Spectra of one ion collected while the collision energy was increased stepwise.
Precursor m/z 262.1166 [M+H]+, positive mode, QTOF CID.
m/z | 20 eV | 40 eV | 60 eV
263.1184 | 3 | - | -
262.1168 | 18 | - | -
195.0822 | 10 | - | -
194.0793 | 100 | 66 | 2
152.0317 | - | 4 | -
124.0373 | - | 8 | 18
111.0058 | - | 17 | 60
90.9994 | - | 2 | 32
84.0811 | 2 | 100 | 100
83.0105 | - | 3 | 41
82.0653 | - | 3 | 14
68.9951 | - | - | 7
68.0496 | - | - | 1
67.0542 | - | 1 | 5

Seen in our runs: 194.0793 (C8H11F3NO+) tops the low-energy scan, 84.0811 (C5H10N+) tops the high-energy scan.
- Which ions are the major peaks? 194.0793 C8H11F3NO+; 124.0373 C4H5F3N+; 111.0058 C3H2F3O+; 90.9994 C3HF2O+; 84.0811 C5H10N+; 83.0105 C2H2F3+; 82.0653 C5H8N+
- Determine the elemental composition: C11H14F3N3O
- Annotated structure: c1ccn(CC2CCCN2C(=O)CC(F)(F)F)n1
